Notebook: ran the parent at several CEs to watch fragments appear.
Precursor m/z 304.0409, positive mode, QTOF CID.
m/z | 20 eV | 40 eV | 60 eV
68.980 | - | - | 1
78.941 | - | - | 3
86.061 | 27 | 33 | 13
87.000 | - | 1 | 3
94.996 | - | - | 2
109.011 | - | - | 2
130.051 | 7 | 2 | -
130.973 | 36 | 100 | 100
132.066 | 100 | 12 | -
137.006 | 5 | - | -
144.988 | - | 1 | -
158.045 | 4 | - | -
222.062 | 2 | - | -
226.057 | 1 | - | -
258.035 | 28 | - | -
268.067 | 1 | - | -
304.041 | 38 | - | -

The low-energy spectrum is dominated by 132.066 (C5H10NO3+), the high-energy spectrum by 130.973 (C5H4ClS+).
ADDUCT: [M+H]+
FRAGMENTS: 258.035 C11H13ClNO2S+, 132.066 C5H10NO3+, 130.973 C5H4ClS+, 86.061 C4H8NO+
FORMULA: C12H14ClNO4S
NAME: 4-[3-(5-chlorothiophen-2-yl)propanoyl]morpholine-2-carboxylic acid
SMILES: O=C(O)C1CN(C(=O)CCc2ccc(Cl)s2)CCO1
